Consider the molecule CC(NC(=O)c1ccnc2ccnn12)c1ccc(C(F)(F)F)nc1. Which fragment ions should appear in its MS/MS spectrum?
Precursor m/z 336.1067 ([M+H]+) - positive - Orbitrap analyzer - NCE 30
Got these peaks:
163.061(1.000) C7H7N4O+
174.052(0.897) C8H7F3N+
164.045(0.189)
172.057(0.142)
145.051(0.027) C7H5N4+
